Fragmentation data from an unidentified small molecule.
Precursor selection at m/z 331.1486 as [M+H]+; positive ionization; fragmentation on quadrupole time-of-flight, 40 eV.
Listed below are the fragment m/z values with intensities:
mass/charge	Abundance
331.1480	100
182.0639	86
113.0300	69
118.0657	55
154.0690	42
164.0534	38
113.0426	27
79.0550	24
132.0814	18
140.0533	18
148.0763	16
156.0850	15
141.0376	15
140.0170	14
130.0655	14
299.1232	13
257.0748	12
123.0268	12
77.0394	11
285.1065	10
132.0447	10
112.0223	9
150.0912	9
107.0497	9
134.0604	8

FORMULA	C18H22N2O2S
NAME	{1-[2-methyl-4-(2-methylpropyl)-1,3-thiazole-5-carbonyl]-2,3-dihydro-1H-indol-3-yl}methanol
SMILES	Cc1nc(CC(C)C)c(C(=O)N2CC(CO)c3ccccc32)s1
